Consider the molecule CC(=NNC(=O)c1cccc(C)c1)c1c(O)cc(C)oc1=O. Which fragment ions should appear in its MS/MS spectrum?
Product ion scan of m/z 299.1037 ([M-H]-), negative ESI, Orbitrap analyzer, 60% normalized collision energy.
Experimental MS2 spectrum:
41.003=0.05 / 41.998=0.08 <CNO-> / 96.032=0.50 / 171.091=1.00
